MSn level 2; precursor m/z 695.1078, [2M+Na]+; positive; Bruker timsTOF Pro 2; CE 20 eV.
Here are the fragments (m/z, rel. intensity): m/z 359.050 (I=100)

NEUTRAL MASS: 336.0602
FORMULA: C15H16N2O3S2
PRECURSOR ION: C30H32N4NaO6S4+
